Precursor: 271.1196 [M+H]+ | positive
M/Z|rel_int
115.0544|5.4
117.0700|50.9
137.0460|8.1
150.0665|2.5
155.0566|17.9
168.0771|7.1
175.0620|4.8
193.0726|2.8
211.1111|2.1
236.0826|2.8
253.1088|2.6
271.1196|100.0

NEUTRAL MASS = 270.1117
CANDIDATE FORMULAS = C8H20Cl2N6 (-1.2 ppm), C14H14N4O2 (+2.4 ppm), C13H19ClN2O2 (-4.4 ppm); 11 CHNOPSFCl formulas within 5 ppm
FORMULA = C14H14N4O2
FRAGMENTS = 175.0620 C8H7N4O+, 155.0566 C5H7N4O2+, 137.0460 C5H5N4O+, 117.0700 C9H9+, 115.0544 C9H7+
SMILES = N(O)C(=O)c1cnc(NC2(c3ccccc3)CC2)nc1
INSTRUMENT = Orbitrap ID-X
COLLISION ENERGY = NCE 20%
